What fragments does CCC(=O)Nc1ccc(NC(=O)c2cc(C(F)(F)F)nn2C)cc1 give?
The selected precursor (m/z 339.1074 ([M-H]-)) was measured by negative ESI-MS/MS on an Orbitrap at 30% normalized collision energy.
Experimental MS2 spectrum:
68.9952 3
79.0296 11
133.0398 2
149.0326 28
189.0663 100
339.1067 10
